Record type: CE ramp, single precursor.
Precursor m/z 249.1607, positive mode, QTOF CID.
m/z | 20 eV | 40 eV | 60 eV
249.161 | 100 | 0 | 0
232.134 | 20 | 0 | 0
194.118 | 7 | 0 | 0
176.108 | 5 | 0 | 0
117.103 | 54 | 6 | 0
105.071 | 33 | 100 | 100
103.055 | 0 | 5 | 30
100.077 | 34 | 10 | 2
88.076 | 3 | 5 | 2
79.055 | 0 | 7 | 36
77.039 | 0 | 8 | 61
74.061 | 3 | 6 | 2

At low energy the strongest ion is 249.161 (C14H21N2O2+), but at high energy 105.071 (C8H9+) outgrows it.
The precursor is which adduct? [M+H]+. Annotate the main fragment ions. 232.134 C14H18NO2+, 117.103 C5H13N2O+, 105.071 C8H9+, 103.055 C8H7+, 100.077 C5H10NO+, 79.055 C6H7+, 77.039 C6H5+. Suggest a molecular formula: C14H20N2O2. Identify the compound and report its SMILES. Cc1cccc(CC(=O)N2CCOC(CN)C2)c1.
